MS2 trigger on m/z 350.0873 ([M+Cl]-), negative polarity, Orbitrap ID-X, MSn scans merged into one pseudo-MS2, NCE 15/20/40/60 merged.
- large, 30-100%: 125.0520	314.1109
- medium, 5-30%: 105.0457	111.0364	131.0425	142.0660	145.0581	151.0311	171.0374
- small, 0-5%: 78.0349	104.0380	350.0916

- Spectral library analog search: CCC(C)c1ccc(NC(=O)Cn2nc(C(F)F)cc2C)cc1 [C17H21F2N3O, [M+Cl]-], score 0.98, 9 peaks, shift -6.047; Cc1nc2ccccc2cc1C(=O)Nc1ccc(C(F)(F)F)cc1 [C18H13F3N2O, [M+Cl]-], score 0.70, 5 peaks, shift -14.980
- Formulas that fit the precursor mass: C11H17N5O6 (0.0 ppm), C9H19F2N5O3S (+0.7 ppm), C17H15F2N3O (-1.3 ppm), C12H21N5OS2 (-2.7 ppm), C12H24ClFNO3P (+4.0 ppm); 23 CHNOPSFCl formulas within 5 ppm
- Which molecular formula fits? C17H15F2N3O
- Annotate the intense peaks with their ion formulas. 314.1109 C17H14F2N3O-, 151.0311 C7H4FN2O-, 145.0581 C6H7F2N2-, 142.0660 C10H8N-, 125.0520 C6H6FN2-
- Predicted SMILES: Cc1cc(C(F)F)nn1CC(=O)Nc1cccc2ccccc12
